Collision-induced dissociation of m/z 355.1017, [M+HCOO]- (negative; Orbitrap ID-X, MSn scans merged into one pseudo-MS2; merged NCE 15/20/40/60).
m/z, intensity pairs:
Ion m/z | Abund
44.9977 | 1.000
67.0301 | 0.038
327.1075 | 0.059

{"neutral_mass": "310.1041", "formula": "C14H13F3N4O", "fragments": "67.0301 C3H3N2-", "smiles": "c1cn(CC2CN(C(=O)c3ccc(C(F)(F)F)nc3)C2)cn1", "name": "5-{3-[(1H-imidazol-1-yl)methyl]azetidine-1-carbonyl}-2-(trifluoromethyl)pyridine"}
